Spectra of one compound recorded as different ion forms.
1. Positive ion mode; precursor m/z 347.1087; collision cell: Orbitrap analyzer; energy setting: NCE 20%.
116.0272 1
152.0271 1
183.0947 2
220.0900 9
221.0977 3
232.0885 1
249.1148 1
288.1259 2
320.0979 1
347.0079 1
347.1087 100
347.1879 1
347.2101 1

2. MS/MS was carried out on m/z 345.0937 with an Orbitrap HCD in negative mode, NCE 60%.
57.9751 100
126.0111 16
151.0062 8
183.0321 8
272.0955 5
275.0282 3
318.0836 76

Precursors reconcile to 346.1014 from 347.1087 as [M+H]+, 346.1010 from 345.0937 as [M-H]-.
{"formula": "C17H19ClN4S", "fragments": "from the [M-H]- precursor, 318.0836 C16H17ClN3S-, 272.0955 C15H15ClN3-, 151.0062 C7H4ClN2-, 126.0111 C6H5ClN-, 57.9751 CNS-", "smiles": "CC1CCC2(CC1)C(Nc1cccc(Cl)c1)=NC(=S)N2CC#N"}
